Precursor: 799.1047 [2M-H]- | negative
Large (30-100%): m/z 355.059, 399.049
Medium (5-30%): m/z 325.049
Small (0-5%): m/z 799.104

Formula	C16H17FN2O5S2
Instrument	Bruker timsTOF Pro 2
Collision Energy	20/40/60 eV combined
Ccs	255.6
